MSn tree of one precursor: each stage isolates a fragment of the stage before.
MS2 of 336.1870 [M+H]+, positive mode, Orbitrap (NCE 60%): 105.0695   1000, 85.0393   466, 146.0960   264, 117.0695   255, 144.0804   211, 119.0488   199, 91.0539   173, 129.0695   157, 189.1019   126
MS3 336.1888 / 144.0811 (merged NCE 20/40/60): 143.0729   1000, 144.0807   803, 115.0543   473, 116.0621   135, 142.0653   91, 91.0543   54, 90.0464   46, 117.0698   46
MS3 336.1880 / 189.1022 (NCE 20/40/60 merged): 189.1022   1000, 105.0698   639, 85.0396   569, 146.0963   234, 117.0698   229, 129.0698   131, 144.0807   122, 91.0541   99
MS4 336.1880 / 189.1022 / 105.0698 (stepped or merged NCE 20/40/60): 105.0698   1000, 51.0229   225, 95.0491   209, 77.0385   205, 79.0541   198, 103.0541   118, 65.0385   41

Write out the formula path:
C18H24F2N3O+, minus C8H14F2N2O gives C10H10N+
C18H24F2N3O+, minus C7H11F2N gives C11H13N2O+, minus C3H4N2O gives C8H9+
{"formula": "C18H23F2N3O", "smiles": "O=C(NCC1Cc2ccccc2CN1)N1CCC2(CC1)CC2(F)F"}
